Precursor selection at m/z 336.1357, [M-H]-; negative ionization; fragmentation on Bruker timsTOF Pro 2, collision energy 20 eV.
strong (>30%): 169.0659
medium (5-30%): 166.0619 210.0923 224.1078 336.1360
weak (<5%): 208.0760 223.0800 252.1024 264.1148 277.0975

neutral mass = 337.1426
formula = C19H19N3O3
smiles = Cc1noc(CNC(=O)C(C)Oc2ccc(-c3ccccc3)cc2)n1
name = (2S)-2-{[1,1'-biphenyl]-4-yloxy}-N-[(3-methyl-1,2,4-oxadiazol-5-yl)methyl]propanamide
